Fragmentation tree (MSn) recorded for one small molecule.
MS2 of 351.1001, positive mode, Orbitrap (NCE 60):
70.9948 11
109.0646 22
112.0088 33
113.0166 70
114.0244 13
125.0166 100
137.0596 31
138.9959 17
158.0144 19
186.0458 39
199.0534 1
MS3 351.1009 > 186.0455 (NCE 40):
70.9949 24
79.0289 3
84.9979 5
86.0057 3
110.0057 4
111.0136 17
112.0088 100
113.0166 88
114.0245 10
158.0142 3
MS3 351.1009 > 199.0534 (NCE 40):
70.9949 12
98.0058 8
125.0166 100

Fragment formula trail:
C16H19N2O5S+ -(C9H9O3)-> C7H10N2O2S+
C16H19N2O5S+ -(C8H8O3)-> C8H11N2O2S+
Question: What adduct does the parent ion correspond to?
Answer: [M+H]+
Question: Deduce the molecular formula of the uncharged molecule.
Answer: C16H18N2O5S
Question: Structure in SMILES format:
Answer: CCOC(=O)Cc1csc(NC(=O)COc2ccc(OC)cc2)n1
Question: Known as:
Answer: ethyl (2-{[(4-methoxyphenoxy)acetyl]amino}-1,3-thiazol-4-yl)acetate
